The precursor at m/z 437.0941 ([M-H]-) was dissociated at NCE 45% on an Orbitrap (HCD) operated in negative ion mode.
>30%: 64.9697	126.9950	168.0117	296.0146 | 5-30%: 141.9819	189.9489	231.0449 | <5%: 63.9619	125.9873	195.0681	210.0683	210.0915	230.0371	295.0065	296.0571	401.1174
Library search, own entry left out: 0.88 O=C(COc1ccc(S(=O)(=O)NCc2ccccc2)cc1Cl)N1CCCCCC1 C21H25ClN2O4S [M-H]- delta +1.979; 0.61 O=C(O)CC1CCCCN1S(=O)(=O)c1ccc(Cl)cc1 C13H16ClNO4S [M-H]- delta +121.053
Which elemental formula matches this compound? C20H23ClN2O5S
Annotated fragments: 296.0146 C13H11ClNO3S-; 189.9489 C6H3ClO3S-; 168.0117 C7H6NO2S-; 126.9950 C6H4ClO-; 64.9697 HO2S-
Substructures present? amide, sulfonamide, benzene ring, aryl chloride
Connectivity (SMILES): O=C(COc1ccc(S(=O)(=O)NCc2ccccc2)cc1Cl)NCC1CCCO1
